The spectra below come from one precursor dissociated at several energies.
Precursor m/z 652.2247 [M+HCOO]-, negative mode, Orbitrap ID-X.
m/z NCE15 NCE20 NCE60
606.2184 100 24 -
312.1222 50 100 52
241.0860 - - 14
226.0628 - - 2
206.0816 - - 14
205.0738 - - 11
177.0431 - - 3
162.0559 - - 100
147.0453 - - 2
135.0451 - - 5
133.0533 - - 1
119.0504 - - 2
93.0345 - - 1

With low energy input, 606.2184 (C29H36NO13-) is the prominent product ion; with high energy input, 162.0559 (C9H8NO2-) is.
- Annotate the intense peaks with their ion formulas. 606.2184 C29H36NO13-; 241.0860 C15H13O3-; 206.0816 C11H12NO3-; 205.0738 C11H11NO3-; 162.0559 C9H8NO2-
- Neutral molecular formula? C29H37NO13
- What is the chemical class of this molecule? Isoquinolines and derivatives / Benzylisoquinolines
- Molecular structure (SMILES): C(C)(=O)N1CCc2ccc(O)c(OC3OC(COC4OCC(O)(CO)C4O)C(O)C(O)C3O)c2C1Cc1ccc(O)cc1
